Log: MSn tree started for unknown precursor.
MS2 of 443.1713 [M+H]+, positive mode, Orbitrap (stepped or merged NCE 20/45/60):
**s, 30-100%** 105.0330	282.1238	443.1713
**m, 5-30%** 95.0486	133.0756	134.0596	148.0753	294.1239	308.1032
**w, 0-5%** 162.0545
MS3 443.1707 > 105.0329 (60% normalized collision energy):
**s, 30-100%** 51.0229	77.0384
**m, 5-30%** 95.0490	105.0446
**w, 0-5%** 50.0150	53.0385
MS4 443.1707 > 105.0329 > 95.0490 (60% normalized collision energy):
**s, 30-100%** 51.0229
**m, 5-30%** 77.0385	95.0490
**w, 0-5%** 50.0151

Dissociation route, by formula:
C25H23N4O4+ -(C18H18N4O3)-> C7H5O+
{"formula": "C25H22N4O4", "smiles": "COc1ccc(-n2c(C)nc3ccc(NC(=O)CNC(=O)c4ccccc4)cc3c2=O)cc1"}
